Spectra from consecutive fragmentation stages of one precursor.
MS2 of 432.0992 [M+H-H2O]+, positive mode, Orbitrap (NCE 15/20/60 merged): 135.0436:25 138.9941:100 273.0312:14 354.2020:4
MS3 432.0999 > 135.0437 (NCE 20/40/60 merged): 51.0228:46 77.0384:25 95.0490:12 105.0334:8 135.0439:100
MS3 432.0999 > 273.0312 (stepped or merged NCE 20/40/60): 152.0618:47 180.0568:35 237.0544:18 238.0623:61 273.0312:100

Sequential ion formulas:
C25H19ClNO4+ -(C17H12ClNO2)-> C8H7O2+
Q: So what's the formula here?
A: C25H20ClNO5
Q: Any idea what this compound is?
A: 1-(1,3-benzodioxol-5-ylmethyl)-3-[2-(4-chlorophenyl)-1-methyl-2-oxoethyl]-3-hydroxy-1,3-dihydro-2H-indol-2-one
Q: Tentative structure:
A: CC(C(=O)c1ccc(Cl)cc1)C1(O)C(=O)N(Cc2ccc3c(c2)OCO3)c2ccccc21
